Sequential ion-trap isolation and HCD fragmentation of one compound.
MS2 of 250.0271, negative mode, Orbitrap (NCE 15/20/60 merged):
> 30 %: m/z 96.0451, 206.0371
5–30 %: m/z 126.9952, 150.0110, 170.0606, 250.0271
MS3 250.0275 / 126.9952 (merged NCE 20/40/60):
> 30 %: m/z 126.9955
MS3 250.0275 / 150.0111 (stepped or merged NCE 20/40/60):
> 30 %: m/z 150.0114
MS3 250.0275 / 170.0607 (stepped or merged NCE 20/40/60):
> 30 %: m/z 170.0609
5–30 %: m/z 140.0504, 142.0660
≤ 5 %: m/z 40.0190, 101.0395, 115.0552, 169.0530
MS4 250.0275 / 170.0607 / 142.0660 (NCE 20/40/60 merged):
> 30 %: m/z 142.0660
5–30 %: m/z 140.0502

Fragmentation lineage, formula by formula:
C12H9ClNO3-, minus C4H4O3 gives C8H5ClN-
C12H9ClNO3-, minus CHClO2 gives C11H8NO-, minus CO gives C10H8N-
- Which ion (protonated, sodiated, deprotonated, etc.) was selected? [M-H]-
- Molecular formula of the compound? C12H10ClNO3
- Candidate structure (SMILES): CCc1onc(-c2ccccc2Cl)c1C(=O)O
